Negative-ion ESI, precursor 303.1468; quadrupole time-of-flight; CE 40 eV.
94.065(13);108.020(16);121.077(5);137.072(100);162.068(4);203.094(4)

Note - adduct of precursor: [M-H]-
Exact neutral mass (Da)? 304.1535
Identify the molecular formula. C15H20N4O3
Elemental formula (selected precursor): C15H19N4O3-
Molecule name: 2-[3-(1,5-dimethyl-1H-pyrrole-2-amido)-1H-pyrazol-1-yl]pentanoic acid
Canonical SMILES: CCCC(C(=O)O)n1ccc(NC(=O)c2ccc(C)n2C)n1
